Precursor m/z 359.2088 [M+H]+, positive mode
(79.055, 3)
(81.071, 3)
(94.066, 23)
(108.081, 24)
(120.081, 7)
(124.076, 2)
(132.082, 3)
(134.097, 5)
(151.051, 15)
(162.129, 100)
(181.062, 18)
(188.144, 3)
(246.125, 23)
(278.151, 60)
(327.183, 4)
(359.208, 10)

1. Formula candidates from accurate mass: C12H32ClN6O2P (+0.7 ppm), C10H28FN8O3P (+2.6 ppm), C19H26N4O3 (+2.9 ppm), C19H34O2S2 (+4.2 ppm), C14H32F2N4S2 (-5.9 ppm); 44 CHNOPSFCl formulas within 10 ppm
2. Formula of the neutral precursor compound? C19H26N4O3
3. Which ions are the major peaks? 278.151 C14H20N3O3+, 246.125 C13H16N3O2+, 162.129 C11H16N+, 108.081 C7H10N+, 94.066 C6H8N+
4. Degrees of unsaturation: 9
5. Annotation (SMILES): COCCn1nc(C(=O)N2CCCCCC2c2cccn2C)ccc1=O
6. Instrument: Bruker timsTOF Pro 2
7. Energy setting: stepped 20/40/60 eV
8. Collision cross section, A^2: 180.5
